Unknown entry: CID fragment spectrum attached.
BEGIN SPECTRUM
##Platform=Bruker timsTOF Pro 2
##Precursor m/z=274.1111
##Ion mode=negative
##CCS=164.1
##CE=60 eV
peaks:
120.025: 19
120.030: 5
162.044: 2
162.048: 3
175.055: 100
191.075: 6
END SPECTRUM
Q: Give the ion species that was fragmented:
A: [M-H]-
Q: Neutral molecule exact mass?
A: 275.1182
Q: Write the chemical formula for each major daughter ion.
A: 191.075 C9H8FN4-; 120.030 C4H2N5-
Q: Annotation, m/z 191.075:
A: C9H8FN4-
Q: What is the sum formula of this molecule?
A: C13H14FN5O
Q: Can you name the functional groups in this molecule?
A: urea, benzene ring, aryl fluoride
Q: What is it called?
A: 1-{[3-(4-fluorophenyl)-1H-1,2,4-triazol-5-yl]methyl}-3-(prop-2-en-1-yl)urea
Q: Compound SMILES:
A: C=CCNC(=O)NCc1nc(-c2ccc(F)cc2)n[nH]1
